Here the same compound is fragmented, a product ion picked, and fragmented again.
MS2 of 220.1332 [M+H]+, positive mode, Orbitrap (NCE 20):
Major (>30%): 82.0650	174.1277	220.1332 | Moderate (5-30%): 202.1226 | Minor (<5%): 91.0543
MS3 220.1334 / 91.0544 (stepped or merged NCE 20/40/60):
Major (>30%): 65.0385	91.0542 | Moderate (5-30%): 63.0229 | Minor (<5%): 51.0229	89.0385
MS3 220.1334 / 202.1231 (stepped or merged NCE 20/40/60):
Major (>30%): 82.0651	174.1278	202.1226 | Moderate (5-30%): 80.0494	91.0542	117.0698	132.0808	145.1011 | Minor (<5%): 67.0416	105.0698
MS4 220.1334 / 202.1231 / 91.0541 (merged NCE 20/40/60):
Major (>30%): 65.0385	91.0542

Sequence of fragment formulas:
C13H18NO2+, minus C6H11NO2 gives C7H7+
C13H18NO2+, minus H2O gives C13H16NO+, minus C6H9NO gives C7H7+
Which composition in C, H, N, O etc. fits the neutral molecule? C13H17NO2. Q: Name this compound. a-Phenyl-4-piperidineacetic acid. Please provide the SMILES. O=C(O)C(c1ccccc1)C1CCNCC1.
